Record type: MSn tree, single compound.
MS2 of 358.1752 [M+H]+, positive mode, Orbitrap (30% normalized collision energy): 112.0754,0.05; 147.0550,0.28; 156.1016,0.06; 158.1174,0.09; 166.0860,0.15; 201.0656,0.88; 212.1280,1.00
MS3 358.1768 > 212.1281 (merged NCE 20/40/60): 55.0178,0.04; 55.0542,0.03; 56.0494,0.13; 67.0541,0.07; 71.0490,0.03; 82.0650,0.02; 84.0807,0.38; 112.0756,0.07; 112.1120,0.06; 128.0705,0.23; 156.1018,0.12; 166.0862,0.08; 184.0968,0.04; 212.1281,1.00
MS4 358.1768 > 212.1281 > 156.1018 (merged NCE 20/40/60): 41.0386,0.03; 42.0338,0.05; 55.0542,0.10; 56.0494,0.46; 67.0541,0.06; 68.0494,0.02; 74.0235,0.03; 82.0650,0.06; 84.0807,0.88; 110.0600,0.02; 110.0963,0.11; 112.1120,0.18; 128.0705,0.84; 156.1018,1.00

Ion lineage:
C19H24N3O4+ -(C8H6N2O)-> C11H18NO3+ -(C3H4O)-> C8H14NO2+
1. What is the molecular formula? C19H23N3O4
2. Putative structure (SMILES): CCOC(=O)C1CCCN(C(=O)CCn2cnc3ccccc3c2=O)C1
